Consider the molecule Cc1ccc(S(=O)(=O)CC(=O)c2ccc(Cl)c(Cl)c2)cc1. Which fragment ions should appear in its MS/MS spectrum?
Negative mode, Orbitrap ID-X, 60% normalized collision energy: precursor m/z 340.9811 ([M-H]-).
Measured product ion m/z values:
60.9751	45
107.0496	453
131.0493	64
147.0442	118
155.0165	60
186.9716	90
195.0111	999
201.9583	62
